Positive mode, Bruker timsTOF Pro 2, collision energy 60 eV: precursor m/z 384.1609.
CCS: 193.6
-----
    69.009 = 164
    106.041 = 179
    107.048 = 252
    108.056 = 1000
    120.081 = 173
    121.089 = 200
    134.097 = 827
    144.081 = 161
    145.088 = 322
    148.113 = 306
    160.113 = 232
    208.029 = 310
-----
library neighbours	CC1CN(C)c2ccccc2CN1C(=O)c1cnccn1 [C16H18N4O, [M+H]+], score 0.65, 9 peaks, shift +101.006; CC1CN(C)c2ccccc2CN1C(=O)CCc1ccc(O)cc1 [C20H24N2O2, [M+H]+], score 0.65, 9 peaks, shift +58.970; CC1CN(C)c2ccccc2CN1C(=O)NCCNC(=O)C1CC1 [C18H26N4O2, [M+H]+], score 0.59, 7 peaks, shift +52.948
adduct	[M+H]+
formula	C18H21N7OS
fragments	208.029 C7H6N5OS+, 148.113 C10H14N+, 145.088 C10H11N+, 134.097 C9H12N+, 108.056 C5H6N3+
smiles	Cc1[nH]ncc1-c1nnc(NC(=O)N2Cc3ccccc3N(C)CC2C)s1
